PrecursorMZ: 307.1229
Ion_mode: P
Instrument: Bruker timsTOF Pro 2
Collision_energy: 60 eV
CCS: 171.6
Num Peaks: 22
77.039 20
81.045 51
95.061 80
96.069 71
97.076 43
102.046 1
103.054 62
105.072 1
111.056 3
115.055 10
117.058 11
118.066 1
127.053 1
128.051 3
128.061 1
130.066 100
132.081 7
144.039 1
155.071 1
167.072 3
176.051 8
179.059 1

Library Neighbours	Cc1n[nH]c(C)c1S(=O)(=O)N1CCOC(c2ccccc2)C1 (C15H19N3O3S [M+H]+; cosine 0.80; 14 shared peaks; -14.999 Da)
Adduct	[M+H]+
Neutral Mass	306.1150
Formula	C14H18N4O2S
Fragments	130.066 C9H8N+; 103.054 C8H7+; 96.069 C5H8N2+; 95.061 C5H7N2+; 81.045 C4H5N2+
Name	N-[(1R,2R)-1-amino-2,3-dihydro-1H-inden-2-yl]-1,2-dimethyl-1H-imidazole-5-sulfonamide
Smiles	Cc1ncc(S(=O)(=O)NC2Cc3ccccc3C2N)n1C
